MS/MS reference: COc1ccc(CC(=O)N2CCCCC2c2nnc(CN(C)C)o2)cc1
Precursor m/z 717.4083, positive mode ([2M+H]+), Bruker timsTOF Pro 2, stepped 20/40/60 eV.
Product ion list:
84.0820 28
109.0763 2
121.0642 3
128.0824 5
211.1556 17
233.1401 2
314.1489 3
359.2077 100
